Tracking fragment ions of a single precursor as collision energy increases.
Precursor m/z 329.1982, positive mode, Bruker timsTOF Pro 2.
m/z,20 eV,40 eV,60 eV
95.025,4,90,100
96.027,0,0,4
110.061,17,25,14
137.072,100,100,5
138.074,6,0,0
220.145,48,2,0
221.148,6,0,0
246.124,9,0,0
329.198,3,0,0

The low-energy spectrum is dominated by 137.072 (C7H9N2O+), the high-energy spectrum by 95.025 (C4H3N2O+).
Question: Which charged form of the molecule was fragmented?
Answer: [M+H]+
Question: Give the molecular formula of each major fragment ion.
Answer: 220.145 C12H18N3O+; 137.072 C7H9N2O+; 110.061 C6H8NO+; 95.025 C4H3N2O+
Question: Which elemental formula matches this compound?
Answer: C18H24N4O2
Question: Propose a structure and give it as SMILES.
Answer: Cc1cnccc1OC1CCN(C(=O)c2cnn(C(C)C)c2)CC1
